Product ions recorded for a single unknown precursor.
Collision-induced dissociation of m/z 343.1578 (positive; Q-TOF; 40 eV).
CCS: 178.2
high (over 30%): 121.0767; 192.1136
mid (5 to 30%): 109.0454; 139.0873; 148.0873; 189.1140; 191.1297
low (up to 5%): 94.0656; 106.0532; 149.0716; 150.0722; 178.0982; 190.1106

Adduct [M+H]+ -> M = 343.1578 - 1.0073 = 342.1505 Da
formula_candidates=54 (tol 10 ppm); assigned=C18H19FN4O2; error=+3.9 ppm; rdbe=11
Interpreting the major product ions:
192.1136 C10H14N3O+, loss of C8H6FNO
191.1297 C10H15N4+, loss of C8H5FO2
189.1140 C10H13N4+, loss of C8H7FO2
150.0722 C9H9FN+, loss of C9H11N3O2
148.0873 C8H10N3+, loss of C10H10FNO2
109.0454 C7H6F+, loss of C11H14N4O2; fluorobenzyl
Rough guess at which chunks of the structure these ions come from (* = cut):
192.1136 *CCN(*)C(=O)c1cc(N(C)C)ccn1
109.0454 *C(*)c1ccccc1F
Confirmed: CN(C)c1ccnc(C(=O)N2CCNC(=O)C2c2ccccc2F)c1 (C18H19FN4O2).
